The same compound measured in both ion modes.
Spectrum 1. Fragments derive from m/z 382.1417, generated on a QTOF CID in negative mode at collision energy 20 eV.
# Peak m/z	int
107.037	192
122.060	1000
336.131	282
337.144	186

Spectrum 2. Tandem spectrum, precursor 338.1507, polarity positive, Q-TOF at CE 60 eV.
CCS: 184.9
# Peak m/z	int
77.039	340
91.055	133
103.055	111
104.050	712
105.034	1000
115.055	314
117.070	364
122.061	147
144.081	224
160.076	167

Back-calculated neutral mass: 337.1435 from 382.1417 as [M+HCOO]-; 337.1434 from 338.1507 as [M+H]+.
formula	C19H19N3O3
fragments	from the [M+HCOO]- precursor, 337.144 C19H19N3O3-, 122.060 C7H8NO-, 107.037 C6H5NO-
name	1-(4-methoxyphenyl)-3-[2-(2-phenyl-1,3-oxazol-4-yl)ethyl]urea
smiles	COc1ccc(NC(=O)NCCc2coc(-c3ccccc3)n2)cc1
